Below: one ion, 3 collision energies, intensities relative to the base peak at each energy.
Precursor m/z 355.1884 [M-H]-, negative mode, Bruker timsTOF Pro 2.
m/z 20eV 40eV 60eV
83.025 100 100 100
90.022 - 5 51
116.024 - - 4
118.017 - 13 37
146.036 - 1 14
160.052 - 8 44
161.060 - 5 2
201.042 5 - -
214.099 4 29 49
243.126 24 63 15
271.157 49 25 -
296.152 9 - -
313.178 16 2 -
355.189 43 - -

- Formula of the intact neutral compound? C18H24N6O2
- Compound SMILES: CCN(Cc1noc(C)n1)C1CCCN(C(=O)c2c[nH]c(C#N)c2)CC1
- Library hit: 4-(4-{ethyl[(5-methyl-1,2,4-oxadiazol-3-yl)methyl]amino}azepane-1-carbonyl)-1H-pyrrole-2-carbonitrile
